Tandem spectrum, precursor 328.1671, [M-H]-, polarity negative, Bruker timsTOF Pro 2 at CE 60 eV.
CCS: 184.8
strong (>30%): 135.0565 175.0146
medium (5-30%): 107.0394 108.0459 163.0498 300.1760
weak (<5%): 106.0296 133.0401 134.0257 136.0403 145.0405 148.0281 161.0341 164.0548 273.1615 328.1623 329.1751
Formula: C18H23N3O3
Smiles: Cn1c(=O)oc2ccc(NC(=O)C3CC4CCCC(C3)C4N)cc21
